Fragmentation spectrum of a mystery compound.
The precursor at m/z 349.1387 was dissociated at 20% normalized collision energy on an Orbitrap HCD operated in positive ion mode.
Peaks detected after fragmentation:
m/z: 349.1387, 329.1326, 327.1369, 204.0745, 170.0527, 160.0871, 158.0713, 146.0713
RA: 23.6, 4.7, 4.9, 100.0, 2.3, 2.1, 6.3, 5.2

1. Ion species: [M+H]+
2. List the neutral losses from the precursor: FH (hydrogen fluoride) to 329.1326
3. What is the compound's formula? C16H15F3N6
4. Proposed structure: FC(F)(F)c1cc2n(n1)CCN(Cc1nncn1-c1ccccc1)C2
